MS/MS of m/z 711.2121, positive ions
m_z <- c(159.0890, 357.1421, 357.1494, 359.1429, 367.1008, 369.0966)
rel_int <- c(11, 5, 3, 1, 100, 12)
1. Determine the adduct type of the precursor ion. [2M+Na]+
2. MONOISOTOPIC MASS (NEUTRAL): 344.1107
3. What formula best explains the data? C17H17FN4OS
4. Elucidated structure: Cc1c(F)ccc2sc(NC(=O)N(C)CCc3ccccn3)nc12
5. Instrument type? Bruker timsTOF Pro 2
6. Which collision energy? 20 eV
7. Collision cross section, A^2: 251.9
